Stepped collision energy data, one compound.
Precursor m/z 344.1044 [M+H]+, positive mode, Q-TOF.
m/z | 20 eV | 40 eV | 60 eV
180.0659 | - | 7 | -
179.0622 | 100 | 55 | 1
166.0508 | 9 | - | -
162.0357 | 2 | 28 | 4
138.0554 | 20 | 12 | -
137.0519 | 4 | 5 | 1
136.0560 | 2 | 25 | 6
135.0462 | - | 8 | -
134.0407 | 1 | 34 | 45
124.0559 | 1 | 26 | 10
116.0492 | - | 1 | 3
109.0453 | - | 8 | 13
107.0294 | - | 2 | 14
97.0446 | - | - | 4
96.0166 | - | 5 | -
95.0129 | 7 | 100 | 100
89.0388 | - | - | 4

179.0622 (C9H8FN2O+) dominates at low energy and 95.0129 (C5H3O2+) at high energy.
Fragments: 179.0622 C9H8FN2O+, 162.0357 C9H5FNO+, 138.0554 C7H8NO2+, 136.0560 C8H7FN+, 134.0407 C8H5FN+, 109.0453 C7H6F+, 95.0129 C5H3O2+
Formula: C17H14FN3O4
Smiles: CC(NC(=O)c1ccoc1)C(=O)Nc1cc(-c2ccccc2F)no1
Name: N-[3-(2-fluorophenyl)-1,2-oxazol-5-yl]-2-[(furan-3-yl)formamido]propanamide
